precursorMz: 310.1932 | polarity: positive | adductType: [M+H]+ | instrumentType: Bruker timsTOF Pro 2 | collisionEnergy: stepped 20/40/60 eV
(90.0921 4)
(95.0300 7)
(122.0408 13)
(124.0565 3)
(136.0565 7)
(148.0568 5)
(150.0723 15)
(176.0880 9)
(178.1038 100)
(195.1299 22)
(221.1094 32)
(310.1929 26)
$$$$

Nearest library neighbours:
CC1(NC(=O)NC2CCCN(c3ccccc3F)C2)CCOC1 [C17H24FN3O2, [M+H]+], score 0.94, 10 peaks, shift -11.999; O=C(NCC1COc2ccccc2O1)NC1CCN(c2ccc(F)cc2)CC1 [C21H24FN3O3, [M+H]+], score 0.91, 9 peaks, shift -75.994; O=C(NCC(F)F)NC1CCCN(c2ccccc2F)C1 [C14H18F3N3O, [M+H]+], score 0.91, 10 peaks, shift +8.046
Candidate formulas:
C9H24FN9S (-0.1 ppm), C16H24FN3O2 (+2.2 ppm), C9H21F2N9O (+7.2 ppm); 14 CHNOPSFCl formulas within 10 ppm
Formula:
C16H24FN3O2
Contained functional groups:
alcohol; aniline nitrogen; urea; benzene ring; piperidine; aryl fluoride
Candidate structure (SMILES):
CCC(CO)NC(=O)NC1CCCN(c2cccc(F)c2)C1
